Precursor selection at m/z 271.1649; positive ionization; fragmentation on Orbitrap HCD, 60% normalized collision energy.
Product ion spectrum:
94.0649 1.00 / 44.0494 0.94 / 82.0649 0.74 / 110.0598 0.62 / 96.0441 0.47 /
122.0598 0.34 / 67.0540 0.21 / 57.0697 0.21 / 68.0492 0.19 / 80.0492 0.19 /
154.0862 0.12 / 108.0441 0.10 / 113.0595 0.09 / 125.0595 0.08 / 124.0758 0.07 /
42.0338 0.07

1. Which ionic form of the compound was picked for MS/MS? [M+H]+
2. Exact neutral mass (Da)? 270.1580
3. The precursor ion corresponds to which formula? C13H23N2O4+
4. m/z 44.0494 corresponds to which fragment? C2H6N+
5. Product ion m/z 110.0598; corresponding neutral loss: C7H15NO3
6. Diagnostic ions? 57.0697 = butyl cation
7. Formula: C13H22N2O4
8. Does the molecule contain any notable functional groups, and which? ester, methoxy, secondary amine, carbamate, pyrrolidine
9. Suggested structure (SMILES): COC(=O)C1CNCC12CN(C(=O)OC(C)(C)C)C2
